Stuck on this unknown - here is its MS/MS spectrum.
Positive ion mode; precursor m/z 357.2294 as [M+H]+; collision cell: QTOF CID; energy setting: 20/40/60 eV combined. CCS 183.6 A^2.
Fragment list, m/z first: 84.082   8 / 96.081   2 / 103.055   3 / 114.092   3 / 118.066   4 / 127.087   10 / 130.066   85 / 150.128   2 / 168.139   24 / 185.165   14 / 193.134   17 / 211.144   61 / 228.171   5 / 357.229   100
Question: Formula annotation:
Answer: C20H28N4O2
Question: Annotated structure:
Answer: O=C(NCc1cc2ccccc2[nH]1)NC1CCN(C2CCCC2O)CC1
